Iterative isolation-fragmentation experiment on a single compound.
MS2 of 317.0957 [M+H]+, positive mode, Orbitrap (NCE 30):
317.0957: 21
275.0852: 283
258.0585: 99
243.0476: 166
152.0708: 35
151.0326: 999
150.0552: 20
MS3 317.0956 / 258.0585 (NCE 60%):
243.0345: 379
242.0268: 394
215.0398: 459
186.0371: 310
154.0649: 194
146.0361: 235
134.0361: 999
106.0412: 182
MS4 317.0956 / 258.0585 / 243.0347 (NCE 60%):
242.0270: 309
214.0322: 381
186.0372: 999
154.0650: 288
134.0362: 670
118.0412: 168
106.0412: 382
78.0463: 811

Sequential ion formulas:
C16H17N2O3S+, minus C2H5NO gives C14H12NO2S+, minus CH3 gives C13H9NO2S+
Question: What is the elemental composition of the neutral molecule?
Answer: C16H16N2O3S
Question: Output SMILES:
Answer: COc1ccc(C2CC(c3ccsc3)=NN2C(C)=O)cc1O
